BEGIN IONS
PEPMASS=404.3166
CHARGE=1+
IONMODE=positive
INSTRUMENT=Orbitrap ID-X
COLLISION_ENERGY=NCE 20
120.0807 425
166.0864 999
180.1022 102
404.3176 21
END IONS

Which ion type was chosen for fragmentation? [M+H]+
Molecular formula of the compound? C25H41NO3
Top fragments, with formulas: 180.1022 C10H14NO2+; 166.0864 C9H12NO2+; 120.0807 C8H10N+
Class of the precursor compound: Organic acids and derivatives > Carboxylic acids and derivatives > Amino acids, peptides, and analogues
Proposed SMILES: CC(C)CCCCCCCCCCCCC(=O)NC(Cc1ccccc1)C(=O)O
